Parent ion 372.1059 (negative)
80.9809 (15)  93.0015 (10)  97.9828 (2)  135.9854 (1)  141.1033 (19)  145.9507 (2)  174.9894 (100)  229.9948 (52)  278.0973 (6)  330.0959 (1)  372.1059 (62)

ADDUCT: [M-H]-
FORMULA: C15H23N3O4S2
NAME: 4-acetyl-N-{[5-(ethanesulfonyl)thiophen-2-yl]methyl}-1,4-diazepane-1-carboxamide
SMILES: CCS(=O)(=O)c1ccc(CNC(=O)N2CCCN(C(C)=O)CC2)s1
INSTRUMENT: Bruker timsTOF Pro 2
COLLISION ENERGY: stepped 20/40/60 eV
CCS: 190.1
